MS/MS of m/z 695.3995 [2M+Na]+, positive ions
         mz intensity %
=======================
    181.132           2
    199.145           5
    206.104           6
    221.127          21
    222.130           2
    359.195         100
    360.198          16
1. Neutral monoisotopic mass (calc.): 336.2049
2. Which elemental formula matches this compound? C18H28N2O4
3. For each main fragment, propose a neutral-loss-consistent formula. 359.195 C18H28N2NaO4+; 221.127 C10H18N2NaO2+
4. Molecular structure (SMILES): O(C)C1CC(CN(C)C(=O)COc2ccc(C)cc2OC)N(C)C1
5. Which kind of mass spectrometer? Bruker timsTOF Pro 2
6. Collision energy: 40 eV
7. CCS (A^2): 264.4
